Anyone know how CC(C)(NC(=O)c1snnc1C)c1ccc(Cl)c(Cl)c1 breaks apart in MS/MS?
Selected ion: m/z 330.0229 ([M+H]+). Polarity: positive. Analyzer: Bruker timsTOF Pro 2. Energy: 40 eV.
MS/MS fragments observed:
mz	101.017	144.023	158.977	187.008
int	1.000	0.365	0.119	0.076
ann	C3H5N2S+	C4H6N3OS+	-	C9H9Cl2+
Collision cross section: 177.4
